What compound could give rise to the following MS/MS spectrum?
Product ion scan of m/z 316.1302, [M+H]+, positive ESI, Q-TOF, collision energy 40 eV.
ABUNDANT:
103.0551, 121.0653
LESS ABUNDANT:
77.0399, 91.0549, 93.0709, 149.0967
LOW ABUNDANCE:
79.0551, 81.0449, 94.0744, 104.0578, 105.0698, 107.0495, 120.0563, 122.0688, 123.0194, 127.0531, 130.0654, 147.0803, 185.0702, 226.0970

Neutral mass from [M+H]+: 316.1302 - 1.0073 = 315.1229 Da.
44 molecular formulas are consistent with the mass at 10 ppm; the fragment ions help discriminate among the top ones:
C9H17N9O2S +1.1 ppm, 99%
C16H17N3O4 +3.2 ppm, 99%
C10H18N7O3P +6.5 ppm, 99%
Coverage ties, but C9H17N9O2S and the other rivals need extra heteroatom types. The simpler C16H17N3O4 is right (+3.2 ppm; RDBE 10).
Main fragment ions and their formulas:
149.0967 C10H13O+, loss of C6H5N3O3
123.0194 C5H3N2O2+, loss of C11H15NO2
121.0653 C8H9O+, loss of C8H9N3O3
103.0551 C8H7+, loss of C8H11N3O4
93.0709 C7H9+, loss of C9H9N3O4
91.0549 C7H7+, loss of C9H11N3O4; benzyl/tropylium
79.0551 C6H7+, loss of C10H11N3O4
77.0399 C6H5+, loss of C10H13N3O4; phenyl
Pretty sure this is CCOc1cccc(CCNC(=O)c2cnc(C(=O)O)cn2)c1 - formula checks out as C16H17N3O4.
